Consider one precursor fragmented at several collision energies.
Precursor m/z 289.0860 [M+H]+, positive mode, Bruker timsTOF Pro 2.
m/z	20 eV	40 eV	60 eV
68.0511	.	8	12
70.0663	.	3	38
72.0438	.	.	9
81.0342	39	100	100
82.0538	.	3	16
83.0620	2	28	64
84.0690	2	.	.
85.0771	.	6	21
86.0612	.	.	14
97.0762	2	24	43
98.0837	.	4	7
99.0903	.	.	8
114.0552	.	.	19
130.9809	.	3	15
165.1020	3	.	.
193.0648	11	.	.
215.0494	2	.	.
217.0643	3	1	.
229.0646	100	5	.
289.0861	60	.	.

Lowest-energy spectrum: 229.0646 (C9H13N2O3S+) on top. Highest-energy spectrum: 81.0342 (C5H5O+) on top.
FORMULA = C11H16N2O5S
SMILES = c1ccc(S(=O)(=O)N2CCN(C(=O)COC)CC2)o1
